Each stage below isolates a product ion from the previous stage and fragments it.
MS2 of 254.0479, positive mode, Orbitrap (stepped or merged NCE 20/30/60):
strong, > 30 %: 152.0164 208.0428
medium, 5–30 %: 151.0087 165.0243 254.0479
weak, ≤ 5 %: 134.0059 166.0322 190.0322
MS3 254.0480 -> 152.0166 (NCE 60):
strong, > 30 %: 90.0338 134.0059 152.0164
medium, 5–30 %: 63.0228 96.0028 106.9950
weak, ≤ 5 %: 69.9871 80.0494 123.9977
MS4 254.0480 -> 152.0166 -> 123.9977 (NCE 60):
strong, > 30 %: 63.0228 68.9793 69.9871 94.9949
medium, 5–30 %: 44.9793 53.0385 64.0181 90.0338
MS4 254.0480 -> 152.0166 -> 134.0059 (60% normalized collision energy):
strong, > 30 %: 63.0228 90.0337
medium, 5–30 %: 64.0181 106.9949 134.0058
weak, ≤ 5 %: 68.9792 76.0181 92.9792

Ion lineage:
C11H12NO4S+ -(C4H6O3)-> C7H6NOS+ -(CH2N)-> C6H4OS+
C11H12NO4S+ -(C4H6O3)-> C7H6NOS+ -(H2O)-> C7H4NS+
Adduct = [M+H]+
Formula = C11H11NO4S
Smiles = CC(O)(Cn1ccc2sccc2c1=O)C(=O)O
